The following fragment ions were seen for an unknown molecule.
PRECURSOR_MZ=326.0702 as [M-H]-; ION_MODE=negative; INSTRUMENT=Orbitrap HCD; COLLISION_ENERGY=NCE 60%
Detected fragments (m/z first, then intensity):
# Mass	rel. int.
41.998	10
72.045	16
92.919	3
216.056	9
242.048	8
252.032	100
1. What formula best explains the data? C17H14ClN3O2
2. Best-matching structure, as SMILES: CCC(=O)Nc1ccccc1-c1nc2cc(Cl)ccc2[nH]c1=O
